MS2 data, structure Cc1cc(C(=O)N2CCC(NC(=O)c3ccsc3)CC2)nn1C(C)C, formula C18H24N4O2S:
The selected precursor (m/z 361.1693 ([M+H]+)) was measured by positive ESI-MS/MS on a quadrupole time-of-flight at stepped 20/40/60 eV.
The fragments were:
strong (>30%): 109.040 [C5H5N2O+] 151.087 [C8H11N2O+] 361.169 [C18H25N4O2S+]
medium (5-30%): 110.990 [C5H3OS+]
weak (<5%): 84.082 [C5H10N+] 233.177 [C13H21N4+] 234.161 [C13H20N3O+]
CCS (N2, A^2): 192.2
